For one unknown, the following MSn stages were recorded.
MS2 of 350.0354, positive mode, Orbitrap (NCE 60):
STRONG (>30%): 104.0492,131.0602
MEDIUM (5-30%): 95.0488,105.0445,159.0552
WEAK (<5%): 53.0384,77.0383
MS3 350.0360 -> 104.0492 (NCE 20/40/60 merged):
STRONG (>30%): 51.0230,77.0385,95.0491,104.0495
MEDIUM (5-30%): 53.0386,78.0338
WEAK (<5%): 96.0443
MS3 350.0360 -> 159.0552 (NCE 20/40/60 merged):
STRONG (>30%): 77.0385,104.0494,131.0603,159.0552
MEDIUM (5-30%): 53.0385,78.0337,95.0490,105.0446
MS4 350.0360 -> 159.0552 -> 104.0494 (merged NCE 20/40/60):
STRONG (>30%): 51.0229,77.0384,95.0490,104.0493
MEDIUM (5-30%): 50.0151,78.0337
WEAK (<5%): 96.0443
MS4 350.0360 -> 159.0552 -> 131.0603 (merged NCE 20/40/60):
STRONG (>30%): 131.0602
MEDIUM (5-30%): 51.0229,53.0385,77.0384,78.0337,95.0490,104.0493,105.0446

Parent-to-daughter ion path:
C15H13ClN3O3S+ -(C6H6ClNO2S)-> C9H7N2O+ -(C2HNO)-> C7H6N+
C15H13ClN3O3S+ -(C6H6ClNO2S)-> C9H7N2O+ -(CO)-> C8H7N2+
ADDUCT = [M+H]+
FORMULA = C15H12ClN3O3S
SMILES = O=S(=O)(NCc1nccnc1-c1ccco1)c1ccccc1Cl
